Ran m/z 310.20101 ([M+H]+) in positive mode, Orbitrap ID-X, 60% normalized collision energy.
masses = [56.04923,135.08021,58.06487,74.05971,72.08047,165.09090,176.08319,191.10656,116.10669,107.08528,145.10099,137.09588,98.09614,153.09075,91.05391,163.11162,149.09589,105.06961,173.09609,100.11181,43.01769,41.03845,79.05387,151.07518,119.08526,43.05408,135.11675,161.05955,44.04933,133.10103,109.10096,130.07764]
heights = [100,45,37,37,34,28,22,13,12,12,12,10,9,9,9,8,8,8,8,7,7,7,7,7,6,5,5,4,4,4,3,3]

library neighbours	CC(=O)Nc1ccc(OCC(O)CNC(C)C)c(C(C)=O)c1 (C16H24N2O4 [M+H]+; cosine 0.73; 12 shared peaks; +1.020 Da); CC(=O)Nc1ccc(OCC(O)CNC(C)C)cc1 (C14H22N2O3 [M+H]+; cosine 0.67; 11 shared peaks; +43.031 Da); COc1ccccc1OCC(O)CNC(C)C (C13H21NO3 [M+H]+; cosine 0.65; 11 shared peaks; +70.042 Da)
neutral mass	309.1940
candidate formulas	C17H27NO4 (-0.9 ppm), C18H28FNS (+3.5 ppm), C14H28FNO5 (-4.6 ppm); 8 CHNOPSFCl formulas within 5 ppm
formula	C17H27NO4
class	Benzenoids / Phenol esters
smiles	CC(=O)Oc1c(C)cc(OCC(O)CNC(C)C)c(C)c1C
name	Metipranolol
